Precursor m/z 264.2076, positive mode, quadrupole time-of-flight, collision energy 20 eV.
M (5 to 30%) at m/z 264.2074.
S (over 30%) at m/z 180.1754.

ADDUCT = [M+H]+
FORMULA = C15H25N3O
PRECURSOR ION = C15H26N3O+
GROUPS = tertiary amine; piperidine
SMILES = Cc1nnc(CN2CCCC3(CCCCCC3)C2)o1
